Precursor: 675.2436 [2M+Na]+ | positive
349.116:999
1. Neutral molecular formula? C18H18N2O4
2. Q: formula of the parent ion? C36H36N4NaO8+
3. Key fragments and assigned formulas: 349.116 C18H18N2NaO4+
4. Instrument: Bruker timsTOF Pro 2
5. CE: 20/40/60 eV combined
6. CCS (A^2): 252.5
